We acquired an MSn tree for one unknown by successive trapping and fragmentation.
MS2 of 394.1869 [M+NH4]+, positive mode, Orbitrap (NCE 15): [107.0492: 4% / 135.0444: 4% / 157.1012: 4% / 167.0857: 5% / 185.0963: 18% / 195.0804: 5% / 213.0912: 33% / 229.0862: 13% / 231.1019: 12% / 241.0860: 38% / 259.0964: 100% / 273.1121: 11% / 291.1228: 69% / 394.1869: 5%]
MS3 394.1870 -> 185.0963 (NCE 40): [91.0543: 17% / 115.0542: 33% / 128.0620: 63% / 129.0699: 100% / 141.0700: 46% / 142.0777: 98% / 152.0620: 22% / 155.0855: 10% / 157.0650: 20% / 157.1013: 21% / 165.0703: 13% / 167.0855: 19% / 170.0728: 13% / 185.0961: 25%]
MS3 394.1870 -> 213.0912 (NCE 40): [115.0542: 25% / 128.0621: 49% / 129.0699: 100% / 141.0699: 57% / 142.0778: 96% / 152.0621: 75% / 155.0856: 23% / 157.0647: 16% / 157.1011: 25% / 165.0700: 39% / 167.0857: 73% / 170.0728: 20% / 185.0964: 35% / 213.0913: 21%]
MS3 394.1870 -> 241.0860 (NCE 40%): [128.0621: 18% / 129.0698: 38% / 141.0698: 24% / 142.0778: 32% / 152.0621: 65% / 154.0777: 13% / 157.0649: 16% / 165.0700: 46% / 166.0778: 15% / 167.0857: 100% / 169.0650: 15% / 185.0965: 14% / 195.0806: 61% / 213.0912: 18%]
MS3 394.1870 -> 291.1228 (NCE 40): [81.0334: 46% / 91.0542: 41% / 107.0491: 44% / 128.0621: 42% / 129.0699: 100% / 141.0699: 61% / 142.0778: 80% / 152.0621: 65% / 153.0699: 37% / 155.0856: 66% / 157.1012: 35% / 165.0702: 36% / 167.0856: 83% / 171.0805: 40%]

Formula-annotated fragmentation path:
C20H28NO7+ -(C7H15NO6)-> C13H13O+
C20H28NO7+ -(C6H15NO5)-> C14H13O2+
C20H28NO7+ -(C5H15NO4)-> C15H13O3+
C20H28NO7+ -(C4H9NO2)-> C16H19O5+
Formula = C20H24O7
Class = Terpene lactones
Smiles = C=C(C)C(=O)OC1C(C=O)=CCCC(CO)=CC2OC(=O)C(=C)C2C1OC
